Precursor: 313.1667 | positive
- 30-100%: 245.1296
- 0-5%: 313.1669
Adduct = [M+H]+
Neutral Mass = 312.1586
Formula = C17H20N4O2
Fragments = 245.1296 C14H17N2O2+
Rdbe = 10
Smiles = CC(=O)N1CCc2cc(C(=O)NC(C)Cn3ccnc3)ccc21
Instrument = Bruker timsTOF Pro 2
Collision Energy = 20 eV
Ccs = 182.7
